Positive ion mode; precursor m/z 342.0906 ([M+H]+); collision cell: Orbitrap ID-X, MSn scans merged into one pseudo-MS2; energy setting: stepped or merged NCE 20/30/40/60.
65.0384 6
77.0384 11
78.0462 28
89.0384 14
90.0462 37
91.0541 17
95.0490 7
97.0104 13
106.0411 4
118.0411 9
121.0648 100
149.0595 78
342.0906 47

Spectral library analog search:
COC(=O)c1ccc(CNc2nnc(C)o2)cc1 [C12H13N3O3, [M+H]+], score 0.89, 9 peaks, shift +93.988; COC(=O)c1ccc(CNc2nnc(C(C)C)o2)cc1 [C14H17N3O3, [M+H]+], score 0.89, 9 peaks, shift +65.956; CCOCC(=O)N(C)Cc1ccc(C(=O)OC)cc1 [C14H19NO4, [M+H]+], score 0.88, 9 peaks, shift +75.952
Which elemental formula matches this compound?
C17H15N3O3S
Main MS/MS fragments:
149.0595 C9H9O2+, 121.0648 C8H9O+, 90.0462 C7H6+
Key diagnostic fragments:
91.0541 = benzyl/tropylium, 77.0384 = phenyl
Which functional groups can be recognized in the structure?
ester; methoxy; thioether; benzene ring; pyridine
Please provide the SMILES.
COC(=O)c1ccc(CSc2nc(=O)n3cccc(C)c3n2)cc1
